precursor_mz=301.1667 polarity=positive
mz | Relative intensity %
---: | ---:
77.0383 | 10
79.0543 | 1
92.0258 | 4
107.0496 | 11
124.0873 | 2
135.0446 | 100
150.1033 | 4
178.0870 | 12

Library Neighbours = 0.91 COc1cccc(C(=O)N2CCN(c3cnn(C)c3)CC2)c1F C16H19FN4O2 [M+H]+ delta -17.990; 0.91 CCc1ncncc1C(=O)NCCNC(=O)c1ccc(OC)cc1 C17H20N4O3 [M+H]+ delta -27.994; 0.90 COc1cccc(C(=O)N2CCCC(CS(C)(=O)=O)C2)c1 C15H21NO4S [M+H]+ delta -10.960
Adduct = [M+H]+
Neutral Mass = 300.1586
Candidate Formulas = C13H21FN4O3 (-1.2 ppm), C16H20N4O2 (+2.7 ppm), C10H25ClN4O4 (+10.0 ppm); 25 CHNOPSFCl formulas within 10 ppm
Formula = C16H20N4O2
Fragments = 178.0870 C10H12NO2+, 150.1033 C8H12N3+, 135.0446 C8H7O2+, 107.0496 C7H7O+, 77.0383 C6H5+
Smiles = COc1ccc(C(=O)NCCNc2nc(C)cnc2C)cc1
Name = N-{2-[(3,6-dimethylpyrazin-2-yl)amino]ethyl}-4-methoxybenzamide
Instrument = Bruker timsTOF Pro 2
Collision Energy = 40 eV
Ccs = 178.5
